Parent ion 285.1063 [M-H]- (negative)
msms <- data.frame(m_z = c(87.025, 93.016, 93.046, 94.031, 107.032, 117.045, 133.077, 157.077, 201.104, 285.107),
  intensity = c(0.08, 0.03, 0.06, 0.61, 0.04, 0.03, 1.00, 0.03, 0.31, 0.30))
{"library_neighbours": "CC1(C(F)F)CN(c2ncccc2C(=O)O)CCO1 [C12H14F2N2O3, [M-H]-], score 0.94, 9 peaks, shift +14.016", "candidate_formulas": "C13H16F2N2O3 (+2.4 ppm), C18H19ClO (+4.0 ppm), C9H15FN8S (+4.0 ppm), C9H23N2O4PS (+6.9 ppm), C13H19ClF4 (+8.5 ppm); 30 CHNOPSFCl formulas within 10 ppm", "formula": "C13H16F2N2O3", "name": "2-[2-(difluoromethyl)-2,6-dimethylmorpholin-4-yl]pyridine-3-carboxylic acid", "smiles": "CC1CN(c2ncccc2C(=O)O)CC(C)(C(F)F)O1", "instrument": "Bruker timsTOF Pro 2", "collision_energy": "stepped 20/40/60 eV", "ccs": "162.7"}
